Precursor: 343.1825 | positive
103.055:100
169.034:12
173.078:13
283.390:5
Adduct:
[M+H]+
Neutral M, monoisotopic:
342.1755
Candidate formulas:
C17H24F2N2O3 (-0.8 ppm), C10H24F2N8OS (-2.8 ppm), C20H26N2OS (-4.0 ppm); 45 CHNOPSFCl formulas within 10 ppm
What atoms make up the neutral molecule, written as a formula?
C17H24F2N2O3
Label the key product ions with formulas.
103.055 C8H7+
Q: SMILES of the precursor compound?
COc1ccc(C(C)NC(=O)N2CCC(F)(F)CC2C)c(OC)c1
Instrument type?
Bruker timsTOF Pro 2
Energy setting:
60 eV
CCS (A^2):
258.0
